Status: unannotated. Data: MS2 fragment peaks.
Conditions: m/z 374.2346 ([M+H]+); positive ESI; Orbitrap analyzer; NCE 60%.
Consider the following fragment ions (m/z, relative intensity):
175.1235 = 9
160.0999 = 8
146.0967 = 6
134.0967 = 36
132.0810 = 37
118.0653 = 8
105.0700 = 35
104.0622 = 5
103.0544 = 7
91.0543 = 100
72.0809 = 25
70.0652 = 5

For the [M+H]+ case the neutral comes to 374.2346 - 1.0073 = 373.2273 Da.
5 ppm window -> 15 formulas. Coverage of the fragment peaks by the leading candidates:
C20H28FN5O -1.2 ppm, 100%
C23H27N5 +1.8 ppm, 100%
C22H32ClN3 -3.1 ppm, 100%
Result: C23H27N5 (+1.8 ppm, RDBE 13). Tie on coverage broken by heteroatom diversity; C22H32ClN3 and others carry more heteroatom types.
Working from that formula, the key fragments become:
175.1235 C11H15N2+, loss of C12H13N3
160.0999 C10H12N2+, loss of C13H16N3
134.0967 C9H12N+, loss of C14H16N4
132.0810 C9H10N+, loss of C14H18N4
118.0653 C8H8N+, loss of C15H20N4
105.0700 C8H9+, loss of C15H19N5
103.0544 C8H7+, loss of C15H21N5
91.0543 C7H7+, loss of C16H21N5; benzyl/tropylium
72.0809 C4H10N+, loss of C19H18N4
Structural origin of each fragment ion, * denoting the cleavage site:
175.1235 *N1CCN(Cc2ccccc2)CC1
91.0543 *Cc1ccccc1
Answer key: SANT-1 (C23H27N5); SMILES Cc1nn(-c2ccccc2)c(C)c1C=NN1CCN(Cc2ccccc2)CC1
Structural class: Pyrazoles
